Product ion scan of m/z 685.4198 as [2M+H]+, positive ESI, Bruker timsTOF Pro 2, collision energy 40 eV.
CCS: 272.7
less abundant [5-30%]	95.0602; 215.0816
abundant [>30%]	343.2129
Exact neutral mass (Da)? 342.2056
Which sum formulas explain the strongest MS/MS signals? 343.2129 C19H27N4O2+; 215.0816 C12H11N2O2+; 95.0602 C5H7N2+
What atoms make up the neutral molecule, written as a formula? C19H26N4O2
What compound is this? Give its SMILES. CC1CN(C(=O)c2ccc(OCc3nccn3C)cc2)CC1N(C)C
